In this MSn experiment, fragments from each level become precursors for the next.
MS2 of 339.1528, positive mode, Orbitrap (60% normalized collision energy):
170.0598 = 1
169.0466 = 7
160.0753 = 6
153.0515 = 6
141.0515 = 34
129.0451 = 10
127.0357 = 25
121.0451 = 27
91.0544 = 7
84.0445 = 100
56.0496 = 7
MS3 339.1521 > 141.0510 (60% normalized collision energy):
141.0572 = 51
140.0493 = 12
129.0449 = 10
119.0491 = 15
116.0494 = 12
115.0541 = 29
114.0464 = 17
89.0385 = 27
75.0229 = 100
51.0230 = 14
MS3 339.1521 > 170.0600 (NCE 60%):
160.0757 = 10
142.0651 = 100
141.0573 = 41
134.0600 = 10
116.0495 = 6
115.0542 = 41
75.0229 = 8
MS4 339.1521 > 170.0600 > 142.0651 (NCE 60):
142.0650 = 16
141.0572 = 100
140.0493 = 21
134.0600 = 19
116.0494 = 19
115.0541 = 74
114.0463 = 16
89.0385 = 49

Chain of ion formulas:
C17H21F2N2O3+ -(C9H14N2O3)-> C8H7F2+
Adduct	[M+H]+
Formula	C17H20F2N2O3
Smiles	CC(C)N1C(=O)CCC1C(=O)NC1(c2c(F)cccc2F)COC1
